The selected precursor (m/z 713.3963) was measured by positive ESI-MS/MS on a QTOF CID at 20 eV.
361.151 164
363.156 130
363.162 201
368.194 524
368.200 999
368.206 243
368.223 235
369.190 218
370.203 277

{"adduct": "[2M+Na]+", "neutral_mass": "345.2052", "formula": "C19H27N3O3", "fragments": "368.194 C19H27N3NaO3+"}
